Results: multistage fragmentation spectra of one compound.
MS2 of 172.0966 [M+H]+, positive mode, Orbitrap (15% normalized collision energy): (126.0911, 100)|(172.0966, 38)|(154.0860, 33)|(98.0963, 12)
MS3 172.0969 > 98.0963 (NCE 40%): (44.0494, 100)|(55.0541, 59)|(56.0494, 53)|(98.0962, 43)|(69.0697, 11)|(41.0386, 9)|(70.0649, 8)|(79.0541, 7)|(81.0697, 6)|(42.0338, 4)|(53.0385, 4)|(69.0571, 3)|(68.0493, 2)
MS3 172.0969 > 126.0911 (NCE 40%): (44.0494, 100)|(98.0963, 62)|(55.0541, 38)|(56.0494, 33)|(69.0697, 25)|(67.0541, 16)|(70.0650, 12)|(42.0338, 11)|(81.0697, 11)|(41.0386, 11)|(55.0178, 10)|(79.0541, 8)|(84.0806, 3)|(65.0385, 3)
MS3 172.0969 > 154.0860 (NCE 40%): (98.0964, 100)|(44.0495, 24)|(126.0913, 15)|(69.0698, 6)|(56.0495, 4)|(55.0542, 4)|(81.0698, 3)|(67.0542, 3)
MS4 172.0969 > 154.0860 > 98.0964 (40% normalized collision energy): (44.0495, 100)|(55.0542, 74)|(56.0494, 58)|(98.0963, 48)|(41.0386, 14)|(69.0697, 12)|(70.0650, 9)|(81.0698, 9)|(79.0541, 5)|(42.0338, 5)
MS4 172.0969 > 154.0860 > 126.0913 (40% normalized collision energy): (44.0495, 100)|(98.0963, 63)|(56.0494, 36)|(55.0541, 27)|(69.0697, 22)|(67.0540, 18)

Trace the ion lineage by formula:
C8H14NO3+ -(C2H2O3)-> C6H12N+
C8H14NO3+ -(CH2O2)-> C7H12NO+
C8H14NO3+ -(H2O)-> C8H12NO2+ -(C2O2)-> C6H12N+
C8H14NO3+ -(H2O)-> C8H12NO2+ -(CO)-> C7H12NO+
Empirical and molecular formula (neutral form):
C8H13NO3
Report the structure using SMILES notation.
C1CCC(=O)N(CC(=O)O)CC1
